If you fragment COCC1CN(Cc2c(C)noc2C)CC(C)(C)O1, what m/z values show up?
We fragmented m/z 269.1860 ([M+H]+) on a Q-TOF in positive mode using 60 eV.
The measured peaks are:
30-100%: 68.0505 [C4H6N+], 110.0611 [C6H8NO+]
5-30%: 82.0652 [C5H8N+], 84.0817 [C5H10N+]
0-5%: 70.0673, 98.0962 [C6H12N+], 108.0818 [C7H10N+]
Collision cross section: 164.5
